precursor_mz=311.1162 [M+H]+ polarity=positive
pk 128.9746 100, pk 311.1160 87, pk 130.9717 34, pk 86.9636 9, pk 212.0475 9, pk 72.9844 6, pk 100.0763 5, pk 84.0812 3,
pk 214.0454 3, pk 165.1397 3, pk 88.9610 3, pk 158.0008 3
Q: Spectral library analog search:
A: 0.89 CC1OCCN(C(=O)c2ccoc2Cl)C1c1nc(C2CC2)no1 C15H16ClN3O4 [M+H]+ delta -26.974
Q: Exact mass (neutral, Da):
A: 310.1084
Q: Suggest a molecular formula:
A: C15H19ClN2O3
Q: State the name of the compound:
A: 1'-(2-chlorofuran-3-carbonyl)-[1,3'-bipiperidin]-2-one
Q: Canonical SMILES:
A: O=C(c1ccoc1Cl)N1CCCC(N2CCCCC2=O)C1
Q: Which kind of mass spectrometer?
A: Bruker timsTOF Pro 2
Q: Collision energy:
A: 20/40/60 eV combined
Q: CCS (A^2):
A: 165.9
